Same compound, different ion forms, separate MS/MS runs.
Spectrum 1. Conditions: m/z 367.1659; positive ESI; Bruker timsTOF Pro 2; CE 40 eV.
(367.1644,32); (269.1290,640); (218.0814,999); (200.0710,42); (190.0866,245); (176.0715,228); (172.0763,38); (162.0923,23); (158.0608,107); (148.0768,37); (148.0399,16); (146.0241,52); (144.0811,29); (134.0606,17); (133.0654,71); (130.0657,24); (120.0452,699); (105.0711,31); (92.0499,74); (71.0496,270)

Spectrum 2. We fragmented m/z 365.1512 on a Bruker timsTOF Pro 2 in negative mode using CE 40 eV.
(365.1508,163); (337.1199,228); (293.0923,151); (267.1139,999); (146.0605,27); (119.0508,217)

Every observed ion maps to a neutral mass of 366.1586 from 367.1659 as [M+H]+, 366.1585 from 365.1512 as [M-H]-.
1. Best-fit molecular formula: C21H22N2O4
2. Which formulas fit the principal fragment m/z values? from the [M-H]- precursor, 337.1199 C19H17N2O4-, 293.0923 C17H13N2O3-, 267.1139 C16H15N2O2-, 119.0508 C8H7O-
3. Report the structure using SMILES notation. O=C(Nc1cccc(C(=O)N2CCc3ccc(O)cc3C2)c1)C1CCCO1
